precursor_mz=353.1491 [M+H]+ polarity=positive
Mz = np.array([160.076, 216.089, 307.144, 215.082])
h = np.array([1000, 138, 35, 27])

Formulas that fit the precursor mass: C20H20N2O4 (-1.4 ppm), C17H21FN2O5 (-4.6 ppm), C10H21ClF4N6O (+4.8 ppm); 37 CHNOPSFCl formulas within 5 ppm
Best-fit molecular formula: C20H20N2O4
Q: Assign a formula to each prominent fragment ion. 307.144 C19H19N2O2+, 216.089 C12H12N2O2+, 160.076 C10H10NO+
What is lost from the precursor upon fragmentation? CH2O2 (formic acid (or H2O + CO)) to 307.144
Based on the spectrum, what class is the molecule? Organic acids and derivatives > Carboxylic acids and derivatives > Amino acids, peptides, and analogues
Putative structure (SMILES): COc1ccc2c(ccn2CC(=O)NC(Cc2ccccc2)C(=O)O)c1
Which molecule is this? (2S)-2-))2-(5-methoxyindol-1-yl)acetyl(amino(-3-phenylpropanoic acid
Instrument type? Orbitrap ID-X
Collision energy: 30% (normalized)
